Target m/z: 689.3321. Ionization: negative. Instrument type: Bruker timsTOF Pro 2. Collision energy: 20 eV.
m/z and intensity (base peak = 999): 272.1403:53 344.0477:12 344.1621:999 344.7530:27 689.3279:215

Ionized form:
[2M-H]-
Provide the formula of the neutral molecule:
C18H23N3O4
Fragment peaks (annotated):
344.1621 C18H22N3O4-; 272.1403 C15H18N3O2-
Any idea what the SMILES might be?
Cc1ccc(NC(=O)c2cc(C(C)C)nn2C)cc1OC(C)C(=O)O
